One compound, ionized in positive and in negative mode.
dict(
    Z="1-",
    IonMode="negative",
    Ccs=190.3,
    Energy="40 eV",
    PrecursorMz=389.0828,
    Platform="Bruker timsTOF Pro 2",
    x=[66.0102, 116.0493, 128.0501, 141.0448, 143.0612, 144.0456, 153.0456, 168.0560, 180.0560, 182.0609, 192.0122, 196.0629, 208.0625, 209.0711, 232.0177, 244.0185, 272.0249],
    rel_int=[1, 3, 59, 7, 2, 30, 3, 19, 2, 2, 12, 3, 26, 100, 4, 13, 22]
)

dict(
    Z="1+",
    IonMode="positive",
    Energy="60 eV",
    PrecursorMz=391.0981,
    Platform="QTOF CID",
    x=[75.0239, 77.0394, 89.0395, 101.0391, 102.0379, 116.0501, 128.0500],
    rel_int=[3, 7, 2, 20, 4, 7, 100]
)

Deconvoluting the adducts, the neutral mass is 390.0901 from 389.0828 as [M-H]-, 390.0908 from 391.0981 as [M+H]+.
formula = C19H14N6O2S
fragments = from the [M-H]- precursor, 272.0249 C11H6N5O2S-, 196.0629 C10H6N5-, 192.0122 C9H6NO2S-
smiles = N#Cc1ccc(Cn2cnc(NS(=O)(=O)c3cccc4cccnc34)n2)cc1
